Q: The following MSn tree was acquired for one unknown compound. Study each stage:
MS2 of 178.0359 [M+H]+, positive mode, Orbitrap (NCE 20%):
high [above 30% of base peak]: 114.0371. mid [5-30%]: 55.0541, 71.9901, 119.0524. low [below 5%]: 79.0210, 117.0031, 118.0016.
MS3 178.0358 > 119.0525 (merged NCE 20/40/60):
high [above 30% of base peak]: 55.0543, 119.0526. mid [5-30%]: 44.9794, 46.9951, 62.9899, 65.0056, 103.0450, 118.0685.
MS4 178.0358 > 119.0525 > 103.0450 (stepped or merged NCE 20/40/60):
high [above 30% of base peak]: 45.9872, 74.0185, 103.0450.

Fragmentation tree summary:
C6H12NOS2+ -(CHNS)-> C5H11OS+
FORMULA: C6H11NOS2
CLASS: Sulfoxides
NAME: 4-Methylsulfinylbutyl isothiocyanate
SMILES: C[S+]([O-])CCCCN=C=S
MAIN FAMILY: Brassicaceae
